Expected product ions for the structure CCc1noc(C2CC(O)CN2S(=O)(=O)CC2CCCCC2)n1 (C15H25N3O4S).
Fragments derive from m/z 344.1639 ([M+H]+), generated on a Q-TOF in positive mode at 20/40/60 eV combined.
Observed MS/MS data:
# Moderate [5-30%]
344.165 [C15H26N3O4S+],248.112,182.155,97.102 [C7H13+],68.050 [C4H6N+]
# Intense [>30%]
246.117 [C11H20NO3S+],86.061 [C4H8NO+]
Collision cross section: 183.1
